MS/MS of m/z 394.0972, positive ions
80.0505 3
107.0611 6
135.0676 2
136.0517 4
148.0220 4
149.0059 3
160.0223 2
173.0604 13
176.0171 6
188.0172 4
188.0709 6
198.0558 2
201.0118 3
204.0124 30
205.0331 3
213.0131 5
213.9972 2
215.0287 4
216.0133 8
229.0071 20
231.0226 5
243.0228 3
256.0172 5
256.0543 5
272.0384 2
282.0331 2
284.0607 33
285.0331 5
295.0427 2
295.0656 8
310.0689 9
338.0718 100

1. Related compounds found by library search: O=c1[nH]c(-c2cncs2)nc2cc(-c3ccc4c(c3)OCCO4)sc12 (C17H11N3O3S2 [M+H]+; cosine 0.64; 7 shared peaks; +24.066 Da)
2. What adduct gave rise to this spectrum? [M+H]+
3. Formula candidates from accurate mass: C10H17FN9O3PS (+0.6 ppm), C19H15N5O3S (+0.9 ppm), C9H13F6N9S (-5.0 ppm), C15H21ClFN3O4S (-6.6 ppm), C14H19ClF2N5O2P (-8.6 ppm); 165 CHNOPSFCl formulas within 10 ppm
4. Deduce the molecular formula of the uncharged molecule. C19H15N5O3S
5. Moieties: benzene ring; thiophene; pyrimidine
6. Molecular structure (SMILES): O=c1[nH]c(-c2nnc(C3CC3)[nH]2)nc2cc(-c3ccc4c(c3)OCCO4)sc12
7. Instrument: Bruker timsTOF Pro 2
8. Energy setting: 60 eV
9. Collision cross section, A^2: 199.2
